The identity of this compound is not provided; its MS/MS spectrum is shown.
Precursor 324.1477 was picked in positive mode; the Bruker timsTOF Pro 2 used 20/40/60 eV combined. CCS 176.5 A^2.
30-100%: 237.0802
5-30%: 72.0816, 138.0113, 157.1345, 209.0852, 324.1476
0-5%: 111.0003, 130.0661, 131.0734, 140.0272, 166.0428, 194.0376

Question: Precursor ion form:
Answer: [M+H]+
Question: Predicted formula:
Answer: C16H22ClN3O2
Question: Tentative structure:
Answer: CC(C)NC(=O)CN(C)C1CCN(c2ccccc2Cl)C1=O
